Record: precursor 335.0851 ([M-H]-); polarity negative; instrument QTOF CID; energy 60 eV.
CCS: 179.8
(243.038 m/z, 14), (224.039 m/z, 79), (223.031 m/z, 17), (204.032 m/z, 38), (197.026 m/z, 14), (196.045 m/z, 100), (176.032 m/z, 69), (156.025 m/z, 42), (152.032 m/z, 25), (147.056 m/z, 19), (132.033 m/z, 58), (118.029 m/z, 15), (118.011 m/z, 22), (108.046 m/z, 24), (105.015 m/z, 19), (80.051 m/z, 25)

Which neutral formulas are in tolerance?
C16H14F2N2O4 (+0.6 ppm), C17H18FO4P (-0.9 ppm), C11H14F6N2O3 (+4.5 ppm), C15H17F4O2P (+6.4 ppm); 95 CHNOPSFCl formulas within 10 ppm
Chemical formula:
C16H14F2N2O4
Assigned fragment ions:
204.032 C10H6NO4-; 132.033 C7H4N2O-; 80.051 C5H6N-
Does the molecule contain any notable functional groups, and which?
ester; amide; methoxy; benzene ring; pyridine; aryl fluoride
Top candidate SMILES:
c1cc(F)cc(C(NC(=O)c2ccn(C)c(=O)c2)C(=O)OC)c1F
